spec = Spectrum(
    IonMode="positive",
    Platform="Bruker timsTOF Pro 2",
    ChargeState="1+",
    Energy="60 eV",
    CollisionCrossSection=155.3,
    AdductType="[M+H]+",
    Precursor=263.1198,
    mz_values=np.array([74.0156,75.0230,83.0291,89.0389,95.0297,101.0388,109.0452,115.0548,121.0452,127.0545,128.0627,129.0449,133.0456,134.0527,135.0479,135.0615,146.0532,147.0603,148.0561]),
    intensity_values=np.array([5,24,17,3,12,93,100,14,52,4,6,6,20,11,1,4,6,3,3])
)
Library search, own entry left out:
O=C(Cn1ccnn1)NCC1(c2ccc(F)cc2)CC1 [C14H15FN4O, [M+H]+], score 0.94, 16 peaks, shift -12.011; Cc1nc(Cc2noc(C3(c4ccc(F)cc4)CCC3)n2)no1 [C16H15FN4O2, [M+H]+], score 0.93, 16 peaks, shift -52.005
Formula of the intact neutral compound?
C14H15FN2O2
Fragmentation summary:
133.0456 C9H6F+; 121.0452 C8H6F+; 109.0452 C7H6F+; 101.0388 C8H5+; 75.0230 C6H3+
Motif-indicating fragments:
109.0452 = fluorobenzyl
double_bond_equivalents:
8
Predicted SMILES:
OCCc1noc(C2(c3cccc(F)c3)CCC2)n1
